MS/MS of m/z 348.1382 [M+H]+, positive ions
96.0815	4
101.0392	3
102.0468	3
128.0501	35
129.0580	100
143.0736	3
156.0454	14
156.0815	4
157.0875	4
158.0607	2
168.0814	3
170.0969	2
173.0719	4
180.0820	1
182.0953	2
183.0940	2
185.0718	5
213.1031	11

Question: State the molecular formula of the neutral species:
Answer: C17H21N3O3S
Question: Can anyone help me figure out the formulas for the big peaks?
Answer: 156.0454 C10H6NO+; 129.0580 C9H7N+; 128.0501 C9H6N+
Question: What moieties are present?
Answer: amide; sulfonamide; benzene ring; pyridine; piperidine
Question: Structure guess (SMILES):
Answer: CS(=O)(=O)N1CCC(CNC(=O)c2ccc3ncccc3c2)CC1
Question: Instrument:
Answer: Bruker timsTOF Pro 2
Question: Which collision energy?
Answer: 60 eV
Question: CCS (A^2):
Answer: 180.7
